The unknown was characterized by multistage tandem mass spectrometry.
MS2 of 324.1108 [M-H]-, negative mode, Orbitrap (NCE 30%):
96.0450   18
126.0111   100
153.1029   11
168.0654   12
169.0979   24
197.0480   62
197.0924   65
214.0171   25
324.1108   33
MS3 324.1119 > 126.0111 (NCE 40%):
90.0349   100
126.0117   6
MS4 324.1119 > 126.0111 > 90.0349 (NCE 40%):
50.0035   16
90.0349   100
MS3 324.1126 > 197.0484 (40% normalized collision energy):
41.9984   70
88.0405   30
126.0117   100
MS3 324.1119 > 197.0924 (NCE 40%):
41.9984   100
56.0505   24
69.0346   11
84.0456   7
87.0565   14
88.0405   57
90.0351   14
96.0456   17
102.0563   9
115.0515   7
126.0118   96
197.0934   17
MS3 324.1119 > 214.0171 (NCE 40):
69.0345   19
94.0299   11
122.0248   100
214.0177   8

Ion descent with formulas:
C15H19ClN3O3- -(C9H14N2O3)-> C6H5ClN- -(ClH)-> C6H4N-
C15H19ClN3O3- -(C6H9NO2)-> C9H10ClN2O-
C15H19ClN3O3- -(C6H6ClN)-> C9H13N2O3-
Question: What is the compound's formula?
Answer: C15H20ClN3O3
Question: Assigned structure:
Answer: CC(C(=O)Nc1ccccc1Cl)N1CCC(O)(C(N)=O)CC1
